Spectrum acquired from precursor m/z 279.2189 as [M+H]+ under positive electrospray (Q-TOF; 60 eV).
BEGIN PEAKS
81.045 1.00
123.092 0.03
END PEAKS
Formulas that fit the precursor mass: C12H27FN4O2 (-0.6 ppm), C13H31N2O2P (-2.5 ppm), C15H26N4O (+3.5 ppm), C12H30N4OS (-8.7 ppm); 7 CHNOPSFCl formulas within 10 ppm. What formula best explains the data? C15H26N4O. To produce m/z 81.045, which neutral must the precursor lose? C11H22N2O. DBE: 5. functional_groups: urea, pyrazole. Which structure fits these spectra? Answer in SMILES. n1(C(C)C)ccc(CNC(=O)N2CC(CC)(CC)C2)n1.
